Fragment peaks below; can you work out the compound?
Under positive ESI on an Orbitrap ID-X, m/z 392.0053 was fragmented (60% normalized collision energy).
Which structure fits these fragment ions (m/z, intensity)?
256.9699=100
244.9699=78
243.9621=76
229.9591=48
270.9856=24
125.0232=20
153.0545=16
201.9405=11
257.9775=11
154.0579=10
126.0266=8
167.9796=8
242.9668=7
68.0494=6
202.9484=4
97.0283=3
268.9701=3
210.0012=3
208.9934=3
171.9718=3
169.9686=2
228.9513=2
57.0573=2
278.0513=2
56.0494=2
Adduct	[M+H]+
Neutral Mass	390.9983
Precursor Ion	C14H16Cl2N3O2S2+
Fragments	256.9699 C10H7Cl2N2S+, 244.9699 C9H7Cl2N2S+, 229.9591 C9H6Cl2NS+
Formula	C14H15Cl2N3O2S2
Rdbe	8
Groups	aniline nitrogen; sulfonamide; benzene ring; piperazine; thiazole; aryl chloride
Smiles	CS(=O)(=O)N1CCN(c2nc(-c3ccc(Cl)cc3Cl)cs2)CC1
